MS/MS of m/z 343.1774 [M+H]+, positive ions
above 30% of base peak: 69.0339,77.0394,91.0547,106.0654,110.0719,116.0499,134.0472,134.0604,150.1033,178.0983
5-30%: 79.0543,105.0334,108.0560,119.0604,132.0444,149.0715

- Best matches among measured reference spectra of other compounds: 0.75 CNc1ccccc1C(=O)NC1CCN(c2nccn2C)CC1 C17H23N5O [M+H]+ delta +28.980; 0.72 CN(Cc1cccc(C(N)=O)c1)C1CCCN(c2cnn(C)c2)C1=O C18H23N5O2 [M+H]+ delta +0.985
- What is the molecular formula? C18H22N4O3
- Formula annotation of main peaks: 134.0604 C8H8NO+, 116.0499 C8H6N+, 110.0719 C5H8N3+, 106.0654 C7H8N+, 69.0339 C4H5O+
- Identify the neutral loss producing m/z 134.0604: C10H15N3O2
- Any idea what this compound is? N-{2-[3-(2-acetamidopropan-2-yl)-1,2,4-oxadiazol-5-yl]phenyl}-N-methylcyclopropanecarboxamide
- Compound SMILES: CC(=O)NC(C)(C)c1noc(-c2ccccc2N(C)C(=O)C2CC2)n1
- MS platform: Bruker timsTOF Pro 2
- Energy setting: 60 eV
- Collision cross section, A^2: 174.3
